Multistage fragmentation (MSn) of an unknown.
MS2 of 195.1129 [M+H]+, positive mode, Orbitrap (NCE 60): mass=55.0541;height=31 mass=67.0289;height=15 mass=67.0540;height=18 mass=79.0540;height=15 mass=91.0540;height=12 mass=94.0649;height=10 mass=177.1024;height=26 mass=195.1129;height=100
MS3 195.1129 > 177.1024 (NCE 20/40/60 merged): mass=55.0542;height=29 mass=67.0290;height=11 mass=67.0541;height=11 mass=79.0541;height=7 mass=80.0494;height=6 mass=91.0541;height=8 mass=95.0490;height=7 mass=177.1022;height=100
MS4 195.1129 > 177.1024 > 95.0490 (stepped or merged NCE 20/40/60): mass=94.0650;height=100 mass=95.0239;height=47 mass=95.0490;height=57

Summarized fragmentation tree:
C10H15N2O2+ -(H2O)-> C10H13N2O+
Anyone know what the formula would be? C10H14N2O2
Annotated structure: O=C(O)c1cc(C2CCCCC2)[nH]n1
